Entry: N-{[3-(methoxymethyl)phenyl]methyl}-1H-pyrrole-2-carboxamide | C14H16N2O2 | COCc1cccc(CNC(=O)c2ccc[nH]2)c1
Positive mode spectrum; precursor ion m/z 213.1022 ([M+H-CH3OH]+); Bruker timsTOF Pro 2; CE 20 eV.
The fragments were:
94.029:279[C5H4NO+] 118.066:21[C8H8N+] 120.081:918[C8H10N+] 128.062:36 129.070:64 141.070:52 143.086:107 146.061:999[C9H8NO+] 153.070:102 155.074:81 156.080:55 168.081:72 169.089:39 170.097:797 184.076:165[C12H10NO+] 196.076:97[C13H10NO+] 213.102:165[C13H13N2O+]
Ion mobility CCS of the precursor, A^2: 143.9
